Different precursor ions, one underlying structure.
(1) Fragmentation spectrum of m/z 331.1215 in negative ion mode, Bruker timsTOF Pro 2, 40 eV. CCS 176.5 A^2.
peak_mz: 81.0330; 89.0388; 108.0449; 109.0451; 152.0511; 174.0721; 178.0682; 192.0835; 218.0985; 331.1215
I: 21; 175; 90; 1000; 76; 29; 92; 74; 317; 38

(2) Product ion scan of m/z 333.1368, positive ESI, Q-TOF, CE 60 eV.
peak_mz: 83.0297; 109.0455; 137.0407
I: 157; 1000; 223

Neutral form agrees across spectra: 332.1288 from 331.1215 as [M-H]-, 332.1295 from 333.1368 as [M+H]+.
Which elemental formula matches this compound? C16H17FN4O3. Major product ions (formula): from the [M+H]+ precursor, 137.0407 C8H6FO+, 109.0455 C7H6F+. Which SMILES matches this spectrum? Cc1c(F)cccc1C(=O)N1CC2COCC2(c2nnc(N)o2)C1. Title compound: 5-[(3aS,6aS)-5-(3-fluoro-2-methylbenzoyl)-hexahydro-1H-furo[3,4-c]pyrrol-3a-yl]-1,3,4-oxadiazol-2-amine.
